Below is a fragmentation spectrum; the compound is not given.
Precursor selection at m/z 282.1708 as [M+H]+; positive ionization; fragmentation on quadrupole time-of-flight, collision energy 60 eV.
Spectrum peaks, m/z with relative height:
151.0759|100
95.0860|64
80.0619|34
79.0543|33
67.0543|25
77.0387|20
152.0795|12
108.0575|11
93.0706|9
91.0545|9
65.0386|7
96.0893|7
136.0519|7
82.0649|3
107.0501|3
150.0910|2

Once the [M+H]+ adduct is accounted for, M = 282.1708 - 1.0073 = 281.1635 Da.
Within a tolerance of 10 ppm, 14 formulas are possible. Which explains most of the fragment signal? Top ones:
C8H23N7O2S +0.5 ppm, 65%
C15H23NO4 +2.9 ppm, 95%
C13H20FN5O -5.9 ppm, 95%
C8H20FN7O3 +8.4 ppm, 74%
Candidate C15H23NO4 preferred (+2.9 ppm, RDBE 5); candidates such as C13H20FN5O achieve the same coverage only with more heteroatom kinds.
Fragment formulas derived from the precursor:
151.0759 C9H11O2+, loss of C6H13NO2
108.0575 C7H8O+, loss of C8H16NO3
95.0860 C7H11+, loss of C8H13NO4
93.0706 C7H9+, loss of C8H15NO4
91.0545 C7H7+, loss of C8H17NO4
80.0619 C6H8+, loss of C9H16NO4
79.0543 C6H7+, loss of C9H17NO4
77.0387 C6H5+, loss of C9H19NO4
67.0543 C5H7+, loss of C10H17NO4
Likely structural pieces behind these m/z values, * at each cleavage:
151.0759 *C(=O)c1cc(CC)c(CC)o1
What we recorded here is [(2S,4R)-1-(4,5-diethylfuran-2-carbonyl)-4-methoxypyrrolidin-2-yl]methanol, with formula C15H23NO4 and SMILES CCc1cc(C(=O)N2CC(OC)CC2CO)oc1CC.
